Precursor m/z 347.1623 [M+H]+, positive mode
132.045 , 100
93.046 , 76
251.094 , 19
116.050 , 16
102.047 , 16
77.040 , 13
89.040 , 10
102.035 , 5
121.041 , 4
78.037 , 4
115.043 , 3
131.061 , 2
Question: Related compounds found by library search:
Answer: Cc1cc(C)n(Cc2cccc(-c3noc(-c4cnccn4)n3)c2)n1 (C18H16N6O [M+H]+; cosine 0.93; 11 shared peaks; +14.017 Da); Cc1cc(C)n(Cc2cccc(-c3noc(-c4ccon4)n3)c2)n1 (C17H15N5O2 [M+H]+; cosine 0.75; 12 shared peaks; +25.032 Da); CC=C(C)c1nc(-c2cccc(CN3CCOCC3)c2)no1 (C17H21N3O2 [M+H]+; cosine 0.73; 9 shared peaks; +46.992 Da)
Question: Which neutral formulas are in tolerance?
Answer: C9H27N6O4PS (-0.5 ppm), C15H29ClF2O2S (+1.6 ppm), C19H18N6O (+2.4 ppm), C14H28ClFO6 (-2.4 ppm); 64 CHNOPSFCl formulas within 10 ppm
Question: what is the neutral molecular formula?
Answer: C19H18N6O
Question: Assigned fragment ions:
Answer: 251.094 C14H11N4O+, 93.046 C5H5N2+, 89.040 C7H5+, 77.040 C6H5+
Question: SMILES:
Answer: Cc1cnc(-c2nc(-c3cccc(Cn4nc(C)cc4C)c3)no2)cn1
Question: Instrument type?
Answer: Bruker timsTOF Pro 2
Question: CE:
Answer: 60 eV
Question: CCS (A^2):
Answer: 192.3
